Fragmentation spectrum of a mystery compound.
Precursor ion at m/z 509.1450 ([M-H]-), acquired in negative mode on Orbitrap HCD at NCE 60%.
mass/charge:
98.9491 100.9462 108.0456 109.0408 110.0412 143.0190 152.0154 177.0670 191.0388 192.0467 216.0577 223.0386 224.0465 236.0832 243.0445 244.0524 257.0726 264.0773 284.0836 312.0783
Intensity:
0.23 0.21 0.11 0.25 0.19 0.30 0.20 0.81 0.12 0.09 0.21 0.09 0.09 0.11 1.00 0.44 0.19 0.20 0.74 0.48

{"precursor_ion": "C26H20F3N4O4-", "fragments": "284.0836 C15H11FN3O2-; 264.0773 C15H10N3O2-; 244.0524 C12H7FN3O2-; 216.0577 C11H7FN3O-; 177.0670 C9H9N2O2-; 152.0154 C7H3FNO2-; 110.0412 C6H5FN-; 109.0408 C5H5N2O-", "formula": "C26H21F3N4O4", "rdbe": "17", "groups": "amide, benzene ring, pyridine, aryl fluoride", "name": "Altiratinib", "smiles": "O=C(Nc1cc(Oc2cc(F)c(NC(=O)C3(C(=O)Nc4ccc(F)cc4)CC3)cc2F)ccn1)C1CC1"}
